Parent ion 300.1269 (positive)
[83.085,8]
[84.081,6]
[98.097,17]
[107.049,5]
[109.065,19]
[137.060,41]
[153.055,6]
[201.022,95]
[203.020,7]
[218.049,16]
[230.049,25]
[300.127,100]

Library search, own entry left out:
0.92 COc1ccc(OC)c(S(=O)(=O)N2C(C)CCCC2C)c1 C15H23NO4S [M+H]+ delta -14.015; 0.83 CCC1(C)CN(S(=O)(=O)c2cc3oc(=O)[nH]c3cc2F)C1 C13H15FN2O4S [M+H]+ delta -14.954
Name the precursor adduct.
[M+H]+
Top-ranked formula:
C14H21NO4S
Number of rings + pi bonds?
5
Structure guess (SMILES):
O=S(=O)(c1cc(OC)ccc1OC)N1CCCCC1C
Which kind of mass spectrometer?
Bruker timsTOF Pro 2
Which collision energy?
20 eV
CCS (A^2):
160.8
